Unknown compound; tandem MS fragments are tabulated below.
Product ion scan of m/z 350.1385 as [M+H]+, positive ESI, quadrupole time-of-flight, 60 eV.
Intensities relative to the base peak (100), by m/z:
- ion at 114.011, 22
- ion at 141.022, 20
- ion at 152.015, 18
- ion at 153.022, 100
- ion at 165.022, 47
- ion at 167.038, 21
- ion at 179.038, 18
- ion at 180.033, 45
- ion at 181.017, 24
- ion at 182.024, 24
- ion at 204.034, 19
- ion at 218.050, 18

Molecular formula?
C16H20ClN5O2
Structure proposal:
c1c(C(=O)Nc2cc(Cl)ccc2NC(C)=O)nnn1CCC(C)C
